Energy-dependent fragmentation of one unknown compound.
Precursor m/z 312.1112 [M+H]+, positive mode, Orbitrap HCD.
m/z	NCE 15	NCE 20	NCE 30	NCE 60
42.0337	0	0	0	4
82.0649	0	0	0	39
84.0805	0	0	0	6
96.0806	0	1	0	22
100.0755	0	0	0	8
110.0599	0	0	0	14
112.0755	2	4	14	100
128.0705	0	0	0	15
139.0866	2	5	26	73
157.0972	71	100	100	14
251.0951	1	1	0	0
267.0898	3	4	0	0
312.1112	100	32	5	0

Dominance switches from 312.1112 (C14H19ClN3O3+) to 112.0755 (C6H10NO+) across the collision energy range.
fragments	157.0972 C7H13N2O2+, 139.0866 C7H11N2O+, 128.0705 C6H10NO2+, 112.0755 C6H10NO+, 110.0599 C6H8NO+, 96.0806 C6H10N+, 82.0649 C5H8N+
formula	C14H18ClN3O3
smiles	N1(CC(=O)Nc2ccccc2Cl)CCCC(O)(C(N)=O)C1
